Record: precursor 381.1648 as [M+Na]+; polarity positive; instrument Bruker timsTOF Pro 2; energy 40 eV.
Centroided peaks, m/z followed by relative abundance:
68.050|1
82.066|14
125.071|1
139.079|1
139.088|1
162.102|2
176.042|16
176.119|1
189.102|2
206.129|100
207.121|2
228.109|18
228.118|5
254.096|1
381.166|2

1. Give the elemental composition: C17H22N6O3
2. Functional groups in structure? amide; phenol; tertiary amine; pyrrolidine; pyrimidine
3. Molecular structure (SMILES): CCc1cc(O)nc(CN2CCCC2c2nc(C(=O)NC3CC3)no2)n1
